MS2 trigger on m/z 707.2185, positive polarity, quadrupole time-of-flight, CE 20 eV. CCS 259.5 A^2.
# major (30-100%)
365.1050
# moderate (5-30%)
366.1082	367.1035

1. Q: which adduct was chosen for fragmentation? [2M+Na]+
2. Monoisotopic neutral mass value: 342.1150
3. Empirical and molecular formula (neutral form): C17H18N4O2S
4. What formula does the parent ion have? C34H36N8NaO4S2+
